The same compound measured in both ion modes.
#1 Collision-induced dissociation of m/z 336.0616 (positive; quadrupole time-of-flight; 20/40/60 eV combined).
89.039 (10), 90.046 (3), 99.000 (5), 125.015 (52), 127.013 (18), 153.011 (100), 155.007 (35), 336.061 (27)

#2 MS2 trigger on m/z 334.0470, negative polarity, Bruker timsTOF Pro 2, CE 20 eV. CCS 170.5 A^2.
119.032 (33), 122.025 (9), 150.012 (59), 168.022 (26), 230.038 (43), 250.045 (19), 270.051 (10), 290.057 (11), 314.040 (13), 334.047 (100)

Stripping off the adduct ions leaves 335.0543 from 336.0616 as [M+H]+, 335.0543 from 334.0470 as [M-H]-.
FORMULA	C14H13ClF3NO3
FRAGMENTS	from the [M-H]- precursor, 314.040 C14H11ClF2NO3-; 230.038 C13H9ClNO-; 168.022 C8H7ClNO-; 150.012 C8H5ClN-; 119.032 C5H5F2O-
SMILES	Cc1cc(C(=O)N2CC(C(=O)O)C(C(F)(F)F)C2)ccc1Cl
